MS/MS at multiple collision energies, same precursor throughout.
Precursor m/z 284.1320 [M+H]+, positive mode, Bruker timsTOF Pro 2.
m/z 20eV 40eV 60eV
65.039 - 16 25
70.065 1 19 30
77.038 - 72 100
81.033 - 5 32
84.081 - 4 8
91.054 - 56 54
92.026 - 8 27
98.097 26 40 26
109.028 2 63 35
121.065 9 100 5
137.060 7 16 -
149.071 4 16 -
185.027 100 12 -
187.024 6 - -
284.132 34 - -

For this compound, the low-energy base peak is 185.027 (C8H9O3S+) and the high-energy base peak is 77.038 (C6H5+).
- Molecular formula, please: C14H21NO3S
- SMILES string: CCOc1ccc(S(=O)(=O)N2CCCCCC2)cc1
